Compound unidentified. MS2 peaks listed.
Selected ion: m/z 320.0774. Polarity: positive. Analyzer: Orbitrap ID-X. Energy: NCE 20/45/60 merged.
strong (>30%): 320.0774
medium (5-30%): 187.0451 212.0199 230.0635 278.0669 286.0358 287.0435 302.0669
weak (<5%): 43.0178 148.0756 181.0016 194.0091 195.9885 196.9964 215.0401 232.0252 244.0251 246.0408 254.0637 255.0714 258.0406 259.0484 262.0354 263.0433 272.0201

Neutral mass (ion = [M+H]+): 320.0774 - 1.0073 = 319.0701 Da.
The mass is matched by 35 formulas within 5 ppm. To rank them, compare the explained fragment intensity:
C16H17NO2S2 +0.2 ppm, 100%
C10H16F3NO5S 0.0 ppm, 97%
C7H19FN5O2PS2 -0.2 ppm, 93%
Rather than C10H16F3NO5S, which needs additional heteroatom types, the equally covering C16H17NO2S2 is selected (+0.2 ppm, RDBE 9).
Key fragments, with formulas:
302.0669 C16H16NOS2+, loss of water (H2O)
287.0435 C15H13NOS2+, loss of CH5O
286.0358 C15H12NOS2+, loss of CH6O
278.0669 C14H16NOS2+, loss of C2H2O
212.0199 C9H10NOS2+, loss of C7H8O
Fragment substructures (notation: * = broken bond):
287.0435 *c1ccc(-n2c(C)cc(SC)c(C(C)=O)c2=S)cc1
286.0358 *c1ccc(-n2c(C)cc(SC)c(C(C)=O)c2=S)cc1
278.0669 *c1c(SC)cc(C)n(-c2ccc(OC)cc2)c1=S
212.0199 *n1c(C)cc(SC)c(C(C)=O)c1=S
Everything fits COc1ccc(-n2c(C)cc(SC)c(C(C)=O)c2=S)cc1, a C16H17NO2S2 molecule.
